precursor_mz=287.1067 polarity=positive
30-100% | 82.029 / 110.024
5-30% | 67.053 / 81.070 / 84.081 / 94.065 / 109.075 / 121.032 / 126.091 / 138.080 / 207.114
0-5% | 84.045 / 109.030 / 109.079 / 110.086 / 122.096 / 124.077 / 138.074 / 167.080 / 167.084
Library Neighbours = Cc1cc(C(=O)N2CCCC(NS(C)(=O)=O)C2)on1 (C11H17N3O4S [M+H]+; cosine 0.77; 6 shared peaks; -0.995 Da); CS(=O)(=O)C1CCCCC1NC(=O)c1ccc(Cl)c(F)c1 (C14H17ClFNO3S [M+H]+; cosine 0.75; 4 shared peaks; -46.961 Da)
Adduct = [M+H]+
Formula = C12H18N2O4S
Fragments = 138.080 C7H10N2O+, 126.091 C7H12NO+, 121.032 C4H9O2S+, 110.024 C5H4NO2+, 109.075 C6H9N2+, 94.065 C6H8N+, 84.081 C5H10N+, 82.029 C4H4NO+
Rdbe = 5
Smiles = Cc1cc(C(=O)N(C(C)CS(C)(=O)=O)C2CC2)on1
Name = N-cyclopropyl-N-(1-methanesulfonylpropan-2-yl)-3-methyl-1,2-oxazole-5-carboxamide
Instrument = Bruker timsTOF Pro 2
Collision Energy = 40 eV
Ccs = 157.9
